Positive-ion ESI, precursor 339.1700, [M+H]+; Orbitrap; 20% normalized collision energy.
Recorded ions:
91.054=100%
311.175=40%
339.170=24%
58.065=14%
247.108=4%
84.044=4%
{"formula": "C20H22N2O3", "fragments": "311.175 C19H23N2O2+; 91.054 C7H7+; 58.065 C3H8N+", "neutral_losses": "CO (carbon monoxide) to 311.175", "rdbe": "11", "name": "3-[benzyl(methyl)amino]-1-(4-ethoxyphenyl)pyrrolidine-2,5-dione", "smiles": "CCOc1ccc(N2C(=O)CC(N(C)Cc3ccccc3)C2=O)cc1"}
